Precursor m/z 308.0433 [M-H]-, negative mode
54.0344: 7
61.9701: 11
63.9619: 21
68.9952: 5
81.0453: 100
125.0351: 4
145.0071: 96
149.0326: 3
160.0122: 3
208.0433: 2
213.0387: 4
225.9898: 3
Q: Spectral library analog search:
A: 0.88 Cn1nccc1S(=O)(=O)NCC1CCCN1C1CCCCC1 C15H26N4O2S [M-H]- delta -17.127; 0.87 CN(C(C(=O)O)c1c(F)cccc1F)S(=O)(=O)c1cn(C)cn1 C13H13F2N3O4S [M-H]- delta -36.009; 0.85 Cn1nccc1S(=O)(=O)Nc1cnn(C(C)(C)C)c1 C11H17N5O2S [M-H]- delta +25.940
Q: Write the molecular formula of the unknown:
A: C9H10F3N5O2S
Q: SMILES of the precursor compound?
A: Cn1cc(S(=O)(=O)Nc2cn(C)nc2C(F)(F)F)cn1
Q: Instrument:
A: Orbitrap ID-X
Q: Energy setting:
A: 60% (normalized)
